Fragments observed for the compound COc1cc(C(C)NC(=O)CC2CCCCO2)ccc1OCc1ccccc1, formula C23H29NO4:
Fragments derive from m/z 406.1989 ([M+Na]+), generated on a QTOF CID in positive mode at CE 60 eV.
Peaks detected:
91.055:37 C7H7+
93.034:11 C6H5O+
109.028:4 C6H5O2+
121.029:100 C7H5O2+
149.060:15 C9H9O2+
153.054:9
153.058:5
286.142:3 C15H21NNaO3+
300.122:4 C15H19NNaO4+
CCS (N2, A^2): 187.7
